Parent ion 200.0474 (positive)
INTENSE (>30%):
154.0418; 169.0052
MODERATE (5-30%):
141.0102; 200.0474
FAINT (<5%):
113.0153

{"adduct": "[M+H]+", "neutral_mass": "199.0400", "candidate_formulas": "C9H10ClNO2 (+0.6 ppm), C8H10NO3P (+1.5 ppm), C7H6FN3O3 (+4.0 ppm), C5H11FNO4P (-4.3 ppm), C4H11Cl2N5 (+4.9 ppm)", "formula": "C9H10ClNO2", "groups": "carboxylic acid, secondary amine, benzene ring, aryl chloride", "smiles": "C(NC)(C(=O)O)c1ccccc1Cl", "instrument": "Orbitrap ID-X", "collision_energy": "NCE 20%"}
